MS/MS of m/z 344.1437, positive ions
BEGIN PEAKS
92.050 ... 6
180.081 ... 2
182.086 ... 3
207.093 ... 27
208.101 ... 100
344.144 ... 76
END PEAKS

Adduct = [M+H]+
Formula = C18H21N3O2S
Precursor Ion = C18H22N3O2S+
Rdbe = 10
Groups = sulfonamide; benzene ring; pyridine; imidazole
Smiles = CCN(CC)S(=O)(=O)c1ccc(-c2cn3cc(C)ccc3n2)cc1
Instrument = Bruker timsTOF Pro 2
Collision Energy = stepped 20/40/60 eV
Ccs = 188.9
